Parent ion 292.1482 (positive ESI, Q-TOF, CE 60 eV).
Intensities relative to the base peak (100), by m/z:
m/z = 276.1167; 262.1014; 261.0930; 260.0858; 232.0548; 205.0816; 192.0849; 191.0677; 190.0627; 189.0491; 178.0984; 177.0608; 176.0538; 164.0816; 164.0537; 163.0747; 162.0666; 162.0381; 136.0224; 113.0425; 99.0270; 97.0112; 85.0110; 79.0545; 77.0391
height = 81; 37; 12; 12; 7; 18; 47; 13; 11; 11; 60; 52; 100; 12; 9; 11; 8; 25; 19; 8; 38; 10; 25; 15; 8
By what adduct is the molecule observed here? [M+H]+. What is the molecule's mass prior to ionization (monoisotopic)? 291.1405. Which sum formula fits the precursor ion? C15H22N3OS+. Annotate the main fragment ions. 276.1167 C14H18N3OS+; 262.1014 C13H16N3OS+; 261.0930 C13H15N3OS+. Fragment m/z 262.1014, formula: C13H16N3OS+. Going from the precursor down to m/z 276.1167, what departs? CH4. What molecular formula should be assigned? C15H21N3OS. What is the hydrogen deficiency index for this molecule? 7. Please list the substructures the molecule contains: thiazole. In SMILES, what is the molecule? CCc1n[nH]c(=O)c(-c2nc(C(C)(C)C)cs2)c1CC.
